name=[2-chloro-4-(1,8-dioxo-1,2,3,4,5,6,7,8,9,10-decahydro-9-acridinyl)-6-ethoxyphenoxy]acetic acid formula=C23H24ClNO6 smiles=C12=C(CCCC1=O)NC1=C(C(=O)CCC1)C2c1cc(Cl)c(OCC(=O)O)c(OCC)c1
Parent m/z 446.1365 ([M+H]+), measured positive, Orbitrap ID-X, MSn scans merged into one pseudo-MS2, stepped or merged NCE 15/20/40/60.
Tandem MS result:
117.0571 3 C8H7N+
132.0806 3 C9H10N+
160.0755 28 C10H10NO+
188.0705 13 C11H10NO2+
198.0913 3 C13H12NO+
216.1020 100 C13H14NO2+
